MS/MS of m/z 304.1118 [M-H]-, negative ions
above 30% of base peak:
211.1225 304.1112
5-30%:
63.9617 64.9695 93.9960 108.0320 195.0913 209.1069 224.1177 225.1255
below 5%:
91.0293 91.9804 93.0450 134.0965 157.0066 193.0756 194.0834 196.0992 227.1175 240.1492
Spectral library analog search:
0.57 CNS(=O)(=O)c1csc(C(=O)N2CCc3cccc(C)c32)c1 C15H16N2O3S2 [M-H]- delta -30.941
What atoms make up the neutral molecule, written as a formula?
C15H19N3O2S
What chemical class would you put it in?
Pyridinesulfonamides
Proposed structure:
CNS(=O)(=O)c1cccnc1Nc1cccc(C(C)C)c1
Instrument:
Orbitrap ID-X
Collision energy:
stepped or merged NCE 20/45/60
